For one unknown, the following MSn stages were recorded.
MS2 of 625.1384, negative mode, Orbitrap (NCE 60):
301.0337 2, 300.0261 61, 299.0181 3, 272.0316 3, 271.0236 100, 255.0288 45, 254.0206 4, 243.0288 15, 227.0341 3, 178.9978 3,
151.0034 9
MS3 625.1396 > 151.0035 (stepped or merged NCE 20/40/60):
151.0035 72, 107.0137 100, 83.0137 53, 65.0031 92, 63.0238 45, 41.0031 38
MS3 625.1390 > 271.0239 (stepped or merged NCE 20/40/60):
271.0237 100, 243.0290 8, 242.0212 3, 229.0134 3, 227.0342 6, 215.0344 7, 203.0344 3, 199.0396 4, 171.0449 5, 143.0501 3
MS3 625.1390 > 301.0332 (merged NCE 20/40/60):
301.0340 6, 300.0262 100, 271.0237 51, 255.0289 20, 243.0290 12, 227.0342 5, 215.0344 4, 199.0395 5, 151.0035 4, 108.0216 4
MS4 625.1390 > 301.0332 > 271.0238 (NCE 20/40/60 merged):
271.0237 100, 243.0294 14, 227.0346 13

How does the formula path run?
C27H29O17- -(C13H22O11)-> C14H7O6-
C27H29O17- -(C12H20O10)-> C15H9O7- -(CH2O)-> C14H7O6-
{"adduct": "[M-H]-", "formula": "C27H30O17", "class": "Phenylpropanoids and polyketides > Flavonoids > Flavonoid glycosides", "np_class": "Shikimates and Phenylpropanoids; Flavonoids; Flavonols", "smiles": "O=c1c(OC2OC(CO)C(O)C(O)C2OC2OC(CO)C(O)C(O)C2O)c(-c2ccc(O)c(O)c2)oc2cc(O)cc(O)c12", "name": "Baimaside", "reported_from": "Equisetum arvense, Warburgia stuhlmannii and others"}
